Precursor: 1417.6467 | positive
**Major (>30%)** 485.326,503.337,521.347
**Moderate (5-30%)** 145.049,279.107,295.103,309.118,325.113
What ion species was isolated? [M+H]+. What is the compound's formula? C64H104O34. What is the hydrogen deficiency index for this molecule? 13. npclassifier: Terpenoids / Triterpenoids. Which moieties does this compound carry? ester; alcohol; glycoside. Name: Deapi-platycoside E. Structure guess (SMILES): CC1OC(OC2C(OC(=O)C34CCC(C)(C)CC3C3=CCC5C6(C)CC(O)C(OC7OC(COC8OC(COC9OC(CO)C(O)C(O)C9O)C(O)C(O)C8O)C(O)C(O)C7O)C(CO)(CO)C6CCC5(C)C3(C)CC4O)OCC(O)C2O)C(O)C(O)C1OC1OCC(O)C(O)C1O. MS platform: Orbitrap ID-X. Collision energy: 20% (normalized).
